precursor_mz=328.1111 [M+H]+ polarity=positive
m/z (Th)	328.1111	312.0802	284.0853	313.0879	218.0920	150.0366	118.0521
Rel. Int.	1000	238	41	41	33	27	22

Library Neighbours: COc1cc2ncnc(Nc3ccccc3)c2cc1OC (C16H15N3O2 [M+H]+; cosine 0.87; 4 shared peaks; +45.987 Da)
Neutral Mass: 327.1041
Formula: C17H17N3O2S
Fragments: 313.0879 C16H15N3O2S+, 312.0802 C16H14N3O2S+, 284.0853 C15H14N3OS+
Smiles: COc1cc(-c2nnc(SC)n2-c2ccccc2)ccc1OC
Instrument: Orbitrap ID-X
Collision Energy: merged NCE 20/45/60
